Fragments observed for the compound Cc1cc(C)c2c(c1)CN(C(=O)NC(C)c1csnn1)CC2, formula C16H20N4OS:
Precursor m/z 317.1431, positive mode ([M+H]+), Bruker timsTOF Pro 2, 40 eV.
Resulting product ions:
130.0763: 24 = C10H10+ / 133.1020: 24 = C10H13+ / 143.0864: 12 = C11H11+ / 145.1021: 100 = C11H13+ / 162.1286: 14 = C11H16N+ / 170.0974: 96 = C12H12N+ / 173.0844: 40 = C6H13N4S+ / 188.1080: 70 = C12H14NO+
